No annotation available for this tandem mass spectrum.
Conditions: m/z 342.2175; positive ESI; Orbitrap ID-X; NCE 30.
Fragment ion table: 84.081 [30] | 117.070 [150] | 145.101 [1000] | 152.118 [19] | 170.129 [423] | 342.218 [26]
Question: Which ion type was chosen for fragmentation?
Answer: [M+H]+
Question: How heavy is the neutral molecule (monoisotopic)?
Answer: 341.2103
Question: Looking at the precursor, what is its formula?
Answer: C20H28N3O2+
Question: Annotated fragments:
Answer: 170.129 C8H16N3O+; 145.101 C11H13+; 117.070 C9H9+
Question: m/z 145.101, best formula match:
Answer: C11H13+
Question: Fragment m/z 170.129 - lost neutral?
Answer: C12H12O
Question: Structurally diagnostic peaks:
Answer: 84.081 = tetrahydropyridinium (piperidine type)
Question: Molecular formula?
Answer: C20H27N3O2
Question: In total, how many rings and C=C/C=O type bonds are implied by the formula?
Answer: 9
Question: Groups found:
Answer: amide, urea, benzene ring, piperidine
Question: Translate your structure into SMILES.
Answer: Cc1ccccc1C1(C(=O)N2CCCC(N3CCNC3=O)C2)CCC1
